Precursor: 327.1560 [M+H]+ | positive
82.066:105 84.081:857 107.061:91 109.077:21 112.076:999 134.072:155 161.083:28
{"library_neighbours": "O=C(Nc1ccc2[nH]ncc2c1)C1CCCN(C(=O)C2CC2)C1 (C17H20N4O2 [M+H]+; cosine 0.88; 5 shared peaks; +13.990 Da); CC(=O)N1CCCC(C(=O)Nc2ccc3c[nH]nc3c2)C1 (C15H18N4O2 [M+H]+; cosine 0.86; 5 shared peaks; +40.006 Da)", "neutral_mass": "326.1491", "formula": "C16H18N6O2", "diagnostic_ions": "84.081 = tetrahydropyridinium (piperidine type)", "groups": "lactam; pyrazole; pyrimidine", "smiles": "Cc1cc(C)n2ncc(-c3noc(C4CCCC(=O)N4C)n3)c2n1", "instrument": "Bruker timsTOF Pro 2", "collision_energy": "60 eV", "ccs": "170.6"}
